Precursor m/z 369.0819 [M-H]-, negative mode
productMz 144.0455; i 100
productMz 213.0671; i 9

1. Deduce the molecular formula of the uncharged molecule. C20H16ClFN2O2
2. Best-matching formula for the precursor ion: C20H15ClFN2O2-
3. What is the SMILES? c1(F)ccc(C2CC(NC(=O)c3cc4ccccc4c(=O)[nH]3)C2)cc1Cl
4. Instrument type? Bruker timsTOF Pro 2
5. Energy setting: 40 eV
6. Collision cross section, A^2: 197.1
